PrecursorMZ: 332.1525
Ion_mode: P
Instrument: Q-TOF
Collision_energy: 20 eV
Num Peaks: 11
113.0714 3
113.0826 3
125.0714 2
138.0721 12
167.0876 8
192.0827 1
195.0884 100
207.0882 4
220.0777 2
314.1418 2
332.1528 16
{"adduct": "[M+H]+", "formula": "C16H18FN5O2", "smiles": "Cc1cc(N2CC(C(=O)Nc3nnn(C)c3C)CC2=O)ccc1F", "name": "N-(1,5-dimethyl-1H-1,2,3-triazol-4-yl)-1-(4-fluoro-3-methylphenyl)-5-oxopyrrolidine-3-carboxamide"}
